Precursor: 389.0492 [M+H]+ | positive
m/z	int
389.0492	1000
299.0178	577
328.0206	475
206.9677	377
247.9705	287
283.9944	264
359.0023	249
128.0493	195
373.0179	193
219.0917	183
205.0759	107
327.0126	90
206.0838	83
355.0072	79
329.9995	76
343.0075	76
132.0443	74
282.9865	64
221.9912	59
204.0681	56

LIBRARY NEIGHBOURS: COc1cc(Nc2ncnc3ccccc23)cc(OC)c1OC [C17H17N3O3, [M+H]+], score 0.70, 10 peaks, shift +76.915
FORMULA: C18H17BrN2O3
SMILES: COc1cc(Nc2ccnc3ccc(Br)cc23)cc(OC)c1OC
NAME: SGC-GAK-1
INSTRUMENT: Orbitrap ID-X, MSn scans merged into one pseudo-MS2
COLLISION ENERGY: stepped or merged NCE 20/40/45/60
